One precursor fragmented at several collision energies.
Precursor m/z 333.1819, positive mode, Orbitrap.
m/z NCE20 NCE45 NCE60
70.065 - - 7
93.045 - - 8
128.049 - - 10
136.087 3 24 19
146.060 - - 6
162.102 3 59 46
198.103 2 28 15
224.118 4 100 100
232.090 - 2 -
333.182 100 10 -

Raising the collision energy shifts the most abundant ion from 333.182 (C19H21N6+) to 224.118 (C14H14N3+).
adduct: [M+H]+
fragments: 224.118 C14H14N3+, 198.103 C12H12N3+, 162.102 C9H12N3+, 136.087 C7H10N3+
formula: C19H20N6
smiles: Cc1nccc(N2CCN(c3cc(-c4ccccc4)ncn3)CC2)n1
